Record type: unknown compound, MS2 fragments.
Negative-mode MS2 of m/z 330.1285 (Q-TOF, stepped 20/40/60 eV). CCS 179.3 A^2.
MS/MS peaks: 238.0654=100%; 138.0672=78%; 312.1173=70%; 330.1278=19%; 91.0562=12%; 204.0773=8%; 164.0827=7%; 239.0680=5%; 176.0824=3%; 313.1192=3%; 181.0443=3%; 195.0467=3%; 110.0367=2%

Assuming [M-H]-, subtracting the adduct gives 330.1285 + 1.0073 = 331.1358 Da for the neutral.
Taking C17H21N3O2S from the 52 candidates at 10 ppm (+1.0 ppm error, RDBE 9).
Taking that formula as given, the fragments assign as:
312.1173 C17H18N3OS-, loss of water (H2O)
238.0654 C10H12N3O2S-, loss of toluene (C7H8)
181.0443 C8H9N2OS-, loss of C9H11NO
91.0562 C7H7-, loss of C10H13N3O2S
Here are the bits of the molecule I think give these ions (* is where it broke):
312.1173 *C(CNC(=O)C1CCCN1c1nccs1)Cc1ccccc1
238.0654 *C(O)CNC(=O)C1CCCN1c1nccs1
181.0443 *C(=O)C1CCCN1c1nccs1
91.0562 *Cc1ccccc1
With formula C17H21N3O2S, the structure that explains the spectrum is C1CCN(c2nccs2)C1C(=O)NCC(O)Cc1ccccc1.
